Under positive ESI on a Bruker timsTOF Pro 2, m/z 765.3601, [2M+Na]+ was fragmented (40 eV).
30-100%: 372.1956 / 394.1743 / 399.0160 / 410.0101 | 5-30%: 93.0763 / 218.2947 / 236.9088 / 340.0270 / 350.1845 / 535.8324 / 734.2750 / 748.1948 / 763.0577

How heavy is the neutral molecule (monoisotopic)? 371.1845. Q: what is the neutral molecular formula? C20H25N3O4. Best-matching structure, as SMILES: CC(C)(C)C(C(=O)O)C(=O)N1CCN(C(=O)c2cc3ccccc3[nH]2)CC1.
